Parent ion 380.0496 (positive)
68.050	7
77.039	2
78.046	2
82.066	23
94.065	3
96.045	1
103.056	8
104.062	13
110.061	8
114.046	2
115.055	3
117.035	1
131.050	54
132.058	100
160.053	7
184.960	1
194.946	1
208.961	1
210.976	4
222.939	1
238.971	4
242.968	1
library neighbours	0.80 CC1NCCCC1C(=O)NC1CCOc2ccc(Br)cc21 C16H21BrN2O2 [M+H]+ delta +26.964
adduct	[M+H]+
formula	C17H18BrNO4
diagnostic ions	77.039 = phenyl
name	methyl 4-bromo-3-[(3,5-dimethyl-1,2-oxazol-4-yl)methoxy]-2-(prop-2-en-1-yl)benzoate
smiles	C=CCc1c(C(=O)OC)ccc(Br)c1OCc1c(C)noc1C
instrument	Bruker timsTOF Pro 2
collision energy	60 eV
ccs	179.4
